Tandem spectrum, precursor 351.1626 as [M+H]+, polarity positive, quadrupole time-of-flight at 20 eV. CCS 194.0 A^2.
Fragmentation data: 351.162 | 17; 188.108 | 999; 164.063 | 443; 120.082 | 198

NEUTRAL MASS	350.1543
FORMULA	C20H19FN4O
SMILES	CC(Nc1ncnc2c(F)cccc12)c1ccc(NC(=O)C2CC2)cc1
